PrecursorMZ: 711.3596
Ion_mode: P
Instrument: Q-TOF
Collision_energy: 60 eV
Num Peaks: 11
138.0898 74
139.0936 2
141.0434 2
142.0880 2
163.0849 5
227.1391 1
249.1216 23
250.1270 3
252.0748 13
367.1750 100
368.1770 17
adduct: [2M+Na]+
formula: C18H24N4O3
smiles: CC(CNC(=O)N1CCC(C)C1CO)c1nc(-c2ccccc2)no1
